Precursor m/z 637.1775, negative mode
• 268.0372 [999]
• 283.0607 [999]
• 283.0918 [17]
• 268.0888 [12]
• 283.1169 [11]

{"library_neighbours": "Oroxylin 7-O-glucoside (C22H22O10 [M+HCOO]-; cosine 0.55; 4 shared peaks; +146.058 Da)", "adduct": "[M+HCOO]-", "neutral_mass": "592.1792", "candidate_formulas": "C28H32O14 (+0.2 ppm), C19H35Cl2F5N6O3S (+0.7 ppm), C17H39F2N4O10PS2 (-3.4 ppm); 414 CHNOPSFCl formulas within 5 ppm", "formula": "C28H32O14", "fragments": "283.0607 C16H11O5-, 268.0372 C15H8O5-", "class": "Phenylpropanoids and polyketides > Flavonoids", "np_class": "Shikimates and Phenylpropanoids > Flavonoids > Flavones", "groups": "phenol, alcohol, methoxy, glycoside, benzene ring", "name": "Linarin", "smiles": "COc1ccc(-c2cc(=O)c3c(O)cc(OC4OC(COC5OC(C)C(O)C(O)C5O)C(O)C(O)C4O)cc3o2)cc1", "reported_from": "Buddleja officinalis, Cirsium japonicum, Chrysanthemum x morifolium, Buddleja globosa and others", "instrument": "Orbitrap ID-X", "collision_energy": "60% (normalized)"}
